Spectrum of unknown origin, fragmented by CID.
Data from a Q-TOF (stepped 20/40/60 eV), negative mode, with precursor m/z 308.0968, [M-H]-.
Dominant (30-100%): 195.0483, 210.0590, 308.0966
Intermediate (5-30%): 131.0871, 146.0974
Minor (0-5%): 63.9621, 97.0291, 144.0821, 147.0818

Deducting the [M-H]- adduct from the precursor gives 308.0968 + 1.0073 = 309.1041 Da.
formula_candidates=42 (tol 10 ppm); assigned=C15H19NO4S; error=+1.9 ppm; rdbe=7
Assigned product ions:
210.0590 C10H12NO2S-, loss of C5H6O2
195.0483 C10H11O2S-, loss of C5H7NO2
131.0871 C10H11-, loss of C5H7NO4S
Candidate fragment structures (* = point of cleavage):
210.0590 *NS(=O)(=O)c1ccc2c(c1)CCCC2
195.0483 *S(=O)(=O)c1ccc2c(c1)CCCC2
131.0871 *c1ccc2c(c1)CCCC2
Final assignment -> 2-(5,6,7,8-tetrahydronaphthalene-2-sulfonamido)pent-4-enoic acid, C15H19NO4S, C=CCC(NS(=O)(=O)c1ccc2c(c1)CCCC2)C(=O)O
